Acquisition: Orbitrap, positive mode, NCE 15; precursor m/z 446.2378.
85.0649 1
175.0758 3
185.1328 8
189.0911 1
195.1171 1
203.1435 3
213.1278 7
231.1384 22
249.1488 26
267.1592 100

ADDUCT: [M+NH4]+
CANDIDATE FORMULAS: C21H32O9 (-1.5 ppm), C17H37ClN4O2S2 (-1.6 ppm), C18H24N10O3 (+1.6 ppm), C17H31ClF6N2O (+2.5 ppm), C22H28N4O5 (-4.7 ppm); 66 CHNOPSFCl formulas within 5 ppm
FORMULA: C21H32O9
FRAGMENTS: 267.1592 C15H23O4+, 249.1488 C15H21O3+, 231.1384 C15H19O2+, 213.1278 C15H17O+, 203.1435 C14H19O+, 185.1328 C14H17+
SMILES: C=C1C(=O)OC2CC(C)=C(C(C)CCCOC3OC(CO)C(O)C(O)C3O)C(O)C12
